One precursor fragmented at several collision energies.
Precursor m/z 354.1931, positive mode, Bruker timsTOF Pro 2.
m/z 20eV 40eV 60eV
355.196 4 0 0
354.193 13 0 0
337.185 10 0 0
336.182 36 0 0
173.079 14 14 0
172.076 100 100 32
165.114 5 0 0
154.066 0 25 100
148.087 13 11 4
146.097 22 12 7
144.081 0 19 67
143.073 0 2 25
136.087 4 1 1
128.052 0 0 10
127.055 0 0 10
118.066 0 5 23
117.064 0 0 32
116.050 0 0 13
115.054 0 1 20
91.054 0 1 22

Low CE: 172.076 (C11H10NO+) most intense. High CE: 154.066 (C11H8N+) most intense.
Which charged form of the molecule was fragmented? [M+H]+
Empirical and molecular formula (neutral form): C19H23N5O2
Any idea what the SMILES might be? CCn1c(C(=O)NCC2CC(c3nnc[nH]3)CC2O)cc2ccccc21
